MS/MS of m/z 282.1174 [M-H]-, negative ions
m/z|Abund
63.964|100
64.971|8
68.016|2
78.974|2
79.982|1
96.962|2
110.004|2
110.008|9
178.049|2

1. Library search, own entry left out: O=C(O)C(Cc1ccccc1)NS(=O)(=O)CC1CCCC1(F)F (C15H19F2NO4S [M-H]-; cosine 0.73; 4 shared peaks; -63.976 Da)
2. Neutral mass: 283.1242
3. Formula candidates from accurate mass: C14H21NO3S (+1.6 ppm), C12H23F2NS2 (+2.4 ppm), C12H18FN5S (-7.1 ppm), C14H18FNO4 (+9.5 ppm); 18 CHNOPSFCl formulas within 10 ppm
4. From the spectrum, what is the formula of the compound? C14H21NO3S
5. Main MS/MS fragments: 64.971 HO2S-, 63.964 O2S-
6. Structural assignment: COC1CCC(NS(=O)(=O)Cc2ccccc2C)C1
7. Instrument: Bruker timsTOF Pro 2
8. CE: 60 eV
9. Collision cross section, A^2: 167.1
